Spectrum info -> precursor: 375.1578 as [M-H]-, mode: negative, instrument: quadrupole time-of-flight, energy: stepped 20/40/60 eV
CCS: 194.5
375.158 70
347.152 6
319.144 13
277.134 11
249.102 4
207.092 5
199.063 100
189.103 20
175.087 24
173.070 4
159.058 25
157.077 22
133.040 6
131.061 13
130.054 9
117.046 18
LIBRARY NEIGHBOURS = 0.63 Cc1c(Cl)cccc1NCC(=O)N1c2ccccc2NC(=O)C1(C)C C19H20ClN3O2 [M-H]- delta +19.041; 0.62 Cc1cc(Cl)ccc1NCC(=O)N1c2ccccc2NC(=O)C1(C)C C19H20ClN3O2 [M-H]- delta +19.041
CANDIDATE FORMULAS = C20H20N6O2 (+0.8 ppm), C16H25FN2O7 (+1.3 ppm), C11H26ClFN6O5 (+3.6 ppm); 96 CHNOPSFCl formulas within 10 ppm
FORMULA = C20H20N6O2
PRECURSOR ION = C20H19N6O2-
NAME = 3,3-dimethyl-4-{2-[5-(2-methylphenyl)-2H-1,2,3,4-tetrazol-2-yl]acetyl}-1,2,3,4-tetrahydroquinoxalin-2-one
SMILES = Cc1ccccc1-c1nnn(CC(=O)N2c3ccccc3NC(=O)C2(C)C)n1
